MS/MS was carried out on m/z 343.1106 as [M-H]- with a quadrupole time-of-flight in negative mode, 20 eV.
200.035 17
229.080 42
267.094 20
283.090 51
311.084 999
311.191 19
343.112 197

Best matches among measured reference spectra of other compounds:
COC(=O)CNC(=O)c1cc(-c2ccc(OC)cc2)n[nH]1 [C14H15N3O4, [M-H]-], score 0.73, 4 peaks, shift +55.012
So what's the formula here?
C18H17FN2O4
Formula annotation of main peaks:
311.084 C17H12FN2O3-; 283.090 C16H12FN2O2-; 229.080 C13H10FN2O-
Which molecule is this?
methyl 3-({3-[(3-fluorophenyl)carbamoyl]phenyl}carbamoyl)propanoate
Structure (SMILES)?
COC(=O)CCC(=O)Nc1cccc(C(=O)Nc2cccc(F)c2)c1
